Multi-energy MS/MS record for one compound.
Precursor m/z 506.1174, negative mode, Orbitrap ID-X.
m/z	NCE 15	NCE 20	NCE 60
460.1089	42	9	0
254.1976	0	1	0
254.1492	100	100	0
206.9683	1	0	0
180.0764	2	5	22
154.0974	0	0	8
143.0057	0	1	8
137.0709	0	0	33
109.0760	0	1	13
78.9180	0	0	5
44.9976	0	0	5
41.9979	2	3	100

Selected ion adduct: [M+HCOO]-. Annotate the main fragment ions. 180.0764 C8H10N3O2-, 137.0709 C7H9N2O-, 109.0760 C6H9N2-, 41.9979 CNO-. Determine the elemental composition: C19H25ClFN3O5S. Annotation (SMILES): CCC(C)C(NC(=O)OC(C)(C)C)c1nnc(S(=O)(=O)Cc2c(F)cccc2Cl)o1.
